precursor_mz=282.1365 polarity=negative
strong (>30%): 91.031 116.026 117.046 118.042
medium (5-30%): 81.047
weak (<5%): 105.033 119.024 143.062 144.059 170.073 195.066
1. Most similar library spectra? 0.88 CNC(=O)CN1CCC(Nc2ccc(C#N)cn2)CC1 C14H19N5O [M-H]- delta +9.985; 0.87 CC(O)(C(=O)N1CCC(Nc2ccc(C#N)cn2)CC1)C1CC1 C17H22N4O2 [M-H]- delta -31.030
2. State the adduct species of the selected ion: [M-H]-
3. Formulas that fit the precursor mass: C15H17N5O (+1.6 ppm), C13H22N3O2P (-4.2 ppm), C14H22ClN3O (-4.8 ppm); 16 CHNOPSFCl formulas within 10 ppm
4. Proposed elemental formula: C15H17N5O
5. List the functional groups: nitrile, pyridine, pyrazole
6. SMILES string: Cn1cc(C2OCCCC2Nc2ccc(C#N)cn2)cn1
7. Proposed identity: 6-{[(2R,3S)-2-(1-methyl-1H-pyrazol-4-yl)oxan-3-yl]amino}pyridine-3-carbonitrile
8. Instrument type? Bruker timsTOF Pro 2
9. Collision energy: 60 eV
10. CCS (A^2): 169.8
